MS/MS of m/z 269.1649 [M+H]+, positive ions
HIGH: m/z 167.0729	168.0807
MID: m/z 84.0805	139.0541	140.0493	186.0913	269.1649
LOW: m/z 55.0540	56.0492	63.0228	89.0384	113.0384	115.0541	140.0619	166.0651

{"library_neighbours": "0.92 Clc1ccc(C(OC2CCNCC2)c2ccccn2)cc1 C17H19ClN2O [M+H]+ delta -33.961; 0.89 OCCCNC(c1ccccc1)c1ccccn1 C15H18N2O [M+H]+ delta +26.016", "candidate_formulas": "C17H20N2O (+0.2 ppm), C9H22ClFN6 (-0.8 ppm), C7H18F2N8O (+1.7 ppm), C9H24N4O3S (+2.7 ppm), C14H21FN2O2 (-4.0 ppm)", "formula": "C17H20N2O", "fragments": "168.0807 C12H10N+, 167.0729 C12H9N+, 84.0805 C5H10N+", "diagnostic_ions": "84.0805 = tetrahydropyridinium (piperidine type)", "rdbe": "9", "smiles": "c1ccc(C(OC2CCNCC2)c2ccccn2)cc1", "instrument": "Orbitrap ID-X, MSn scans merged into one pseudo-MS2", "collision_energy": "merged NCE 20/30/40/60"}
